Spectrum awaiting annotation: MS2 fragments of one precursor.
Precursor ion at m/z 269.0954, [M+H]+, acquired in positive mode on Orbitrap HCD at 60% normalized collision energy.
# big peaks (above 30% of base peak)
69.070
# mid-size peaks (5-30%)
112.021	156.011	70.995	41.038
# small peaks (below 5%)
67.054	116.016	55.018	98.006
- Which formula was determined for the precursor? C12H17N2O3S+
- Give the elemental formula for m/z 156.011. C6H6NO2S+
- Composition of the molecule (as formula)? C12H16N2O3S
- Best-matching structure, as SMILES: O=C(O)Cc1csc(CNC(=O)C2CCCC2)n1
